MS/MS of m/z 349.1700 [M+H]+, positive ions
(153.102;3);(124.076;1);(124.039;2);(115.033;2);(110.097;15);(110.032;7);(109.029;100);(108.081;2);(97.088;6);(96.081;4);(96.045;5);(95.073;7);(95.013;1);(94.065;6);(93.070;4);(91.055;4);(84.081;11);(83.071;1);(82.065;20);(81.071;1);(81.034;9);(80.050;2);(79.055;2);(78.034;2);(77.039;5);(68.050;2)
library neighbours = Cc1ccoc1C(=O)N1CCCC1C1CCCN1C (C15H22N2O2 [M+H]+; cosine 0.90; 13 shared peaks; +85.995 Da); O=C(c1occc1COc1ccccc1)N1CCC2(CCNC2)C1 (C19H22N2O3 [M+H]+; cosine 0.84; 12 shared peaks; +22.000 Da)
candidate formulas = C17H24N4O2S (+2.1 ppm), C14H28ClF3N2S (+3.9 ppm), C22H24N2S (-9.5 ppm); 57 CHNOPSFCl formulas within 10 ppm
formula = C17H24N4O2S
diagnostic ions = 84.081 = tetrahydropyridinium (piperidine type)
smiles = CC(N)C1CCCN(C(=O)c2ccc(CSc3nccn3C)o2)C1
name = 1-[1-(5-{[(1-methyl-1H-imidazol-2-yl)sulfanyl]methyl}furan-2-carbonyl)piperidin-3-yl]ethan-1-amine
instrument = Bruker timsTOF Pro 2
collision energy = 60 eV
ccs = 182.8
